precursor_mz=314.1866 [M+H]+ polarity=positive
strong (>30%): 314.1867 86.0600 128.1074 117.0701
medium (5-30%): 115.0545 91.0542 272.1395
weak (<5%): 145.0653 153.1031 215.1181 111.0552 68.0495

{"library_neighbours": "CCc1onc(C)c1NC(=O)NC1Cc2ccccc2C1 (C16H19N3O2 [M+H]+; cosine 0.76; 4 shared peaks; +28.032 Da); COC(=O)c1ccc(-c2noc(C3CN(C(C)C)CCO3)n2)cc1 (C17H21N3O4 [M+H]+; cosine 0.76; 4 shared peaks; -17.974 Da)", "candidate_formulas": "C18H23N3O2 (+0.9 ppm), C17H28ClNO2 (-4.9 ppm), C11H28N3O5P (+8.5 ppm); 26 CHNOPSFCl formulas within 10 ppm", "formula": "C18H23N3O2", "fragments": "128.1074 C7H14NO+; 117.0701 C9H9+; 115.0545 C9H7+; 91.0542 C7H7+; 86.0600 C4H8NO+", "groups": "tertiary amine; benzene ring; morpholine", "smiles": "c1(C2CN(C(C)C)CCO2)noc(C2(c3ccccc3)CC2)n1", "instrument": "Bruker timsTOF Pro 2", "collision_energy": "stepped 20/40/60 eV", "ccs": "185.2"}
